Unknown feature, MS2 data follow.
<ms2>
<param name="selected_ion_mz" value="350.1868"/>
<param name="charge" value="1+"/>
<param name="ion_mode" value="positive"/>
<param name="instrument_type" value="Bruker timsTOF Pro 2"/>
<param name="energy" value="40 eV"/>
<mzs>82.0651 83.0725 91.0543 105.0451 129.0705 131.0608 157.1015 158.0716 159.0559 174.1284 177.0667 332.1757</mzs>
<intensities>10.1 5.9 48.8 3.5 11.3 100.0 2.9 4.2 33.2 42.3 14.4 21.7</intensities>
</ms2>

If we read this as [M+H]+, the neutral should be 350.1868 - 1.0073 = 349.1795 Da.
Within 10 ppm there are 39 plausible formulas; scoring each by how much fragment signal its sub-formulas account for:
C21H23N3O2 +1.4 ppm, 91%
C18H24FN3O3 -1.9 ppm, 91%
C14H20FN9O +5.8 ppm, 93%
C18H27N3O2S -8.2 ppm, 91%
Rather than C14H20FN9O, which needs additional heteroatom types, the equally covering C21H23N3O2 is selected (+1.4 ppm, RDBE 12).
Subformula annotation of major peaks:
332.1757 C21H22N3O+, loss of water (H2O)
174.1284 C12H16N+, loss of C9H8N2O2
159.0559 C9H7N2O+, loss of C12H17NO
131.0608 C8H7N2+, loss of C13H17NO2
129.0705 C10H9+, loss of C11H15N3O2
91.0543 C7H7+, loss of C14H17N3O2; benzyl/tropylium
82.0651 C5H8N+, loss of C16H16N2O2
Fragmentation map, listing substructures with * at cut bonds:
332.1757 *CC1(Cc2ccccc2)CCCN1C(=O)Cc1cn2ccccc2n1
174.1284 *CC1(Cc2ccccc2)CCCN1*
159.0559 *C(=O)Cc1cn2ccccc2n1
131.0608 *Cc1cn2ccccc2n1
Conclusion: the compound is C1CN(C(=O)Cc2cn3ccccc3n2)C(CO)(Cc2ccccc2)C1, formula C21H23N3O2.
